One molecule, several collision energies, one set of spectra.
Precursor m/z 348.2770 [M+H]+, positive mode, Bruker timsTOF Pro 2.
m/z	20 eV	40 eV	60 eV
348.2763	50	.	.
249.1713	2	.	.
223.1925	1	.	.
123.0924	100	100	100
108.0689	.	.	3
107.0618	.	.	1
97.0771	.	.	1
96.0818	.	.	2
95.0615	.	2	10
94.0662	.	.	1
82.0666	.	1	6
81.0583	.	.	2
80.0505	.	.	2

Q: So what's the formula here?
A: C19H33N5O
Q: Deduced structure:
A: CCc1nn(C)cc1CN1CCC(NC(=O)NC2CCCCC2)CC1
Q: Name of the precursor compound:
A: 1-cyclohexyl-3-{1-[(3-ethyl-1-methyl-1H-pyrazol-4-yl)methyl]piperidin-4-yl}urea
